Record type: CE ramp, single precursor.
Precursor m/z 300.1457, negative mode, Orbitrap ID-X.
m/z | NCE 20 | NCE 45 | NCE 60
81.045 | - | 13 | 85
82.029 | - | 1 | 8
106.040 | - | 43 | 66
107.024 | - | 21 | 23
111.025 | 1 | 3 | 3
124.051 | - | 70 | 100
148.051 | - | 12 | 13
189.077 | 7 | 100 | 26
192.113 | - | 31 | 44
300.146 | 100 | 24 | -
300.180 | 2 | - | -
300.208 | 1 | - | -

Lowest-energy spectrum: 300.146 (C15H18N5O2-) on top. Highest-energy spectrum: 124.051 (C5H6N3O-) on top.
{"adduct": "[M-H]-", "formula": "C15H19N5O2", "smiles": "c1nn(-c2nc(=O)cc(C)[nH]2)c(C)c1C(=O)NC1CCCC1"}
